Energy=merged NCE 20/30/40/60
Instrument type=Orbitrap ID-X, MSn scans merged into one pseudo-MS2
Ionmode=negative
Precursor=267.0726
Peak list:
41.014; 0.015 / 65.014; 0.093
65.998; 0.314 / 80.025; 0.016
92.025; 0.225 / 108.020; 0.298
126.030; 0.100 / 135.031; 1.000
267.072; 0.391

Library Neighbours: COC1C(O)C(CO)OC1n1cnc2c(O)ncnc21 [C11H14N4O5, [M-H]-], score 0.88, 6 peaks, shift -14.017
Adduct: [M-H]-
Candidate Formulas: C10H20O4S2 (-1.6 ppm), C10H12N4O5 (-3.3 ppm), C6H8F4N8 (-3.5 ppm), C16H10F2N2 (-5.0 ppm); 15 CHNOPSFCl formulas within 5 ppm
Formula: C10H12N4O5
Precursor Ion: C10H11N4O5-
Np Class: Carbohydrates / Nucleosides
Smiles: O=c1nc[nH]c2c1ncn2C1OC(CO)C(O)C1O
Name: inosine
Reported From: Homo sapiens, Fritillaria thunbergii and others
